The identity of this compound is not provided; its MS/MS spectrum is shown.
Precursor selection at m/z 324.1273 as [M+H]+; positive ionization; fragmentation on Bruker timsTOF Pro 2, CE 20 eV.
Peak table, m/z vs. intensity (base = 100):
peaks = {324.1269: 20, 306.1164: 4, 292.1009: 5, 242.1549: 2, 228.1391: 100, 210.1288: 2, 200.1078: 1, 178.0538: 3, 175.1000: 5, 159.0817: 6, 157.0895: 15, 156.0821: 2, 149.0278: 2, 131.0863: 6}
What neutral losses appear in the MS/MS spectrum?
CH4O (methanol) to 292.1009
Formula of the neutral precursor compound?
C16H21NO4S
In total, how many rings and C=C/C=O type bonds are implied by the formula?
7
Output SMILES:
C(OC)C1(S(=O)(=O)N2CCC3(C2)OCc2ccccc23)CC1
